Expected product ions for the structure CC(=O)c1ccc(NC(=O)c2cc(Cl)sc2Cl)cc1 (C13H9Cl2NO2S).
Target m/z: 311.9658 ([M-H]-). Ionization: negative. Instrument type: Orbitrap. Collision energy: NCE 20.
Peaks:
114.9416 = 100% = C4ClS-, 150.9183 = 9% = C4HCl2S-, 160.0406 = 21% = C9H6NO2-, 216.0226 = 7%, 311.9669 = 50% = C13H8Cl2NO2S-
